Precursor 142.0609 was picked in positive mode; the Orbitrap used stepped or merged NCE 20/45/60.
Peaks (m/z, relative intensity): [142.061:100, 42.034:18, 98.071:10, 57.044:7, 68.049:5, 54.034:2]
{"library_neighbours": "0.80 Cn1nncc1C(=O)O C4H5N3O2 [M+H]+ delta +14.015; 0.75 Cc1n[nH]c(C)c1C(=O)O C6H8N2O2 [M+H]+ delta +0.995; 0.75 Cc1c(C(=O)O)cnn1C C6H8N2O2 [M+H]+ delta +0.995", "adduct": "[M+H]+", "formula": "C5H7N3O2", "neutral_losses": "CO2 (carbon dioxide) to 98.071", "smiles": "Cc1nnn(C)c1C(=O)O"}
